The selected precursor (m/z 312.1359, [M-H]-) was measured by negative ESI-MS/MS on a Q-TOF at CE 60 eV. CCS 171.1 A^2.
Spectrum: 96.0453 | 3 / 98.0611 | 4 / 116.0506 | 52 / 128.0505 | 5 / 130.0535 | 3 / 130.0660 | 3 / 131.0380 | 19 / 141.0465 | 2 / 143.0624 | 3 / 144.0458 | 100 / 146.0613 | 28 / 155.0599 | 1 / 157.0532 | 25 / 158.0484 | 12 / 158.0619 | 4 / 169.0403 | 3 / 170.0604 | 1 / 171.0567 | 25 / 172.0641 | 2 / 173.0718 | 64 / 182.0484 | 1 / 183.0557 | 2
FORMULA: C17H19N3O3
RDBE: 10
SMILES: O=C(CN1CCCCC1=O)NCc1cc(=O)[nH]c2ccccc12
